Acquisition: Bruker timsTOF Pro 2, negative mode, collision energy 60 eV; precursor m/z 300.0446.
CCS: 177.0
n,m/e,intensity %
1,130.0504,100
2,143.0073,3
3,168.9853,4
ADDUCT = [M-H]-
NEUTRAL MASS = 301.0517
FORMULA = C13H13ClFNO4
SMILES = O=C(O)C1CN(C(=O)Cc2c(F)cccc2Cl)CCO1
